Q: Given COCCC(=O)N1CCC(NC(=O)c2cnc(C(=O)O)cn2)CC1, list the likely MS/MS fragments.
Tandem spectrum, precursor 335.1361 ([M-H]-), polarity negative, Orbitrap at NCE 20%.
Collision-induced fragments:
{"masses": [335.137,291.147,259.120,205.110,79.030], "heights": [13,54,100,6,3], "assignment": ["C15H19N4O5-","C14H19N4O3-","C13H15N4O2-","C10H13N4O-","C4H3N2-"]}
